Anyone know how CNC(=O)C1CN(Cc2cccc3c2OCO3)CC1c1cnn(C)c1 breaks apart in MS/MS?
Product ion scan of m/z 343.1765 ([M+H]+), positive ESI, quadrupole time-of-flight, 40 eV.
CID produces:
+++, > 30 % at m/z 135.0445 [C8H7O2+].
++, 5–30 % at m/z 77.0389 [C6H5+] 79.0545 [C6H7+].
+, ≤ 5 % at m/z 105.0337 [C7H5O+] 148.0874 [C8H10N3+].
